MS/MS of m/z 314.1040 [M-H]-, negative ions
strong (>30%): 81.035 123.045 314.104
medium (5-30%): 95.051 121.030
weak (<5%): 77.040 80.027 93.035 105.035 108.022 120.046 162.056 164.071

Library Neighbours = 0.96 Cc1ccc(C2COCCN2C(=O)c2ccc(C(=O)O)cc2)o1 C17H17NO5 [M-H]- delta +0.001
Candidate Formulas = C17H17NO5 (+1.9 ppm), C12H26ClNO2S2 (+6.1 ppm), C11H26NO3PS2 (+6.7 ppm), C17H18ClN3O (-8.1 ppm); 45 CHNOPSFCl formulas within 10 ppm
Formula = C17H17NO5
Smiles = C(=O)(c1cccc(C(=O)O)c1)N1CCOCC1c1ccc(C)o1
Instrument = Bruker timsTOF Pro 2
Collision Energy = stepped 20/40/60 eV
Ccs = 180.6
